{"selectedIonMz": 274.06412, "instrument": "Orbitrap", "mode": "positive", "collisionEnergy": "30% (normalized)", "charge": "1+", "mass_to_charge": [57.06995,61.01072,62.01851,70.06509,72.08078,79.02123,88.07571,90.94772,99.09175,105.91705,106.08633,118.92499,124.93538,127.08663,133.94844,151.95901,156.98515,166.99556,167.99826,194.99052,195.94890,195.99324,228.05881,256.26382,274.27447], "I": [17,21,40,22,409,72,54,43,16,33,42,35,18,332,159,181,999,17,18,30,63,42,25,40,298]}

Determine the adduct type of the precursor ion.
[M+H]+
Formulas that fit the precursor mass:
C12H13ClFNO3 (+0.2 ppm), C13H11N3O2S (-1.3 ppm), C7H14Cl2FN5O (+3.3 ppm), C21H7N (-3.7 ppm), C7H17Cl2N5S (-4.9 ppm); 19 CHNOPSFCl formulas within 5 ppm
Write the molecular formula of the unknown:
C12H13ClFNO3
